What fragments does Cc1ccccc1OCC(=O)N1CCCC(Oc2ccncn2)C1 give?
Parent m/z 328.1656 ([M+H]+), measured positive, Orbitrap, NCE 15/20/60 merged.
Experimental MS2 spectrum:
<mz>232.1335 121.0644 91.0539 84.0805 83.0725 125.0832 204.1384 93.0695 97.0882 109.0644 96.0804 328.1655 82.0648 119.0600 68.0491</mz>
<abundance>1.00 0.26 0.11 0.11 0.10 0.10 0.08 0.08 0.07 0.06 0.06 0.06 0.04 0.04 0.04</abundance>
<ion>"C14H18NO2+" "C8H9O+" "C7H7+" "C5H10N+" "C5H9N+" "C7H11NO+" "C13H18NO+" "C7H9+" "C6H11N+" "C7H9O+" "C6H10N+" "C18H22N3O3+" "C5H8N+" "C7H7N2+" "C4H6N+"</ion>
